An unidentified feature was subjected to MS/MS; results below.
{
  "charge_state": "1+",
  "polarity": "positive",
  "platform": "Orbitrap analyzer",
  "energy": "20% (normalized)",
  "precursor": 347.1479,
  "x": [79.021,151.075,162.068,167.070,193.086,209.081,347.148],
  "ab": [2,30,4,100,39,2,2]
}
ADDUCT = [M+H]+
PRECURSOR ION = C19H23O6+
FRAGMENTS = 193.086 C11H13O3+; 167.070 C9H11O3+; 151.075 C9H11O2+
FORMULA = C19H22O6
GROUPS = alcohol; methoxy; benzene ring
SMILES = COc1cc(OC)c2c(c1)OC(c1ccc(OC)c(OC)c1)C(O)C2
NAME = Catechin tetramethylether
